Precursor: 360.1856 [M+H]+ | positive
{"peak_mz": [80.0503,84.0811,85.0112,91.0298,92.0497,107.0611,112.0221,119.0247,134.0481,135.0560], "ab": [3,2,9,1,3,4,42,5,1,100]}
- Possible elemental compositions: C18H31ClNO2P (+0.6 ppm), C18H25N5OS (+1.0 ppm), C14H30FNO6S (+1.5 ppm), C15H21N9O2 (-9.7 ppm); 48 CHNOPSFCl formulas within 10 ppm
- Based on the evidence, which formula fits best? C18H25N5OS
- Which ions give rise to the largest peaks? 135.0560 C7H7N2O+, 119.0247 C6H3N2O+, 112.0221 C5H6NS+, 107.0611 C6H7N2+, 80.0503 C5H6N+
- Assigned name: 3-({methyl[(4-methyl-1,3-thiazol-5-yl)methyl]amino}methyl)-N-(6-methylpyridin-3-yl)pyrrolidine-1-carboxamide
- Tentative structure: Cc1ccc(NC(=O)N2CCC(CN(C)Cc3scnc3C)C2)cn1
- Instrument: Bruker timsTOF Pro 2
- CE: 60 eV
- Collision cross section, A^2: 182.7
